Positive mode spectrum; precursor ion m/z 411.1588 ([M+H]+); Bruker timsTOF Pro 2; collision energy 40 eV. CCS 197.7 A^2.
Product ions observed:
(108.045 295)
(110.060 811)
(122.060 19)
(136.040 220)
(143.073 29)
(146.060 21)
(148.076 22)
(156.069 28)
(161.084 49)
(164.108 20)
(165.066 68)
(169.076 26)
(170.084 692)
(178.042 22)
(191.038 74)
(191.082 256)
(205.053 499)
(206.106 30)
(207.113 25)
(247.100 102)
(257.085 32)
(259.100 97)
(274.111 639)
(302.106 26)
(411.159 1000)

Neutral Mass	410.1510
Precursor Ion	C22H24ClN4O2+
Formula	C22H23ClN4O2
Rdbe	13
Smiles	Clc1ccccc1-n1ncc2c1CC(C)(C)CN(C(=O)c1cccc(=O)n1C)C2
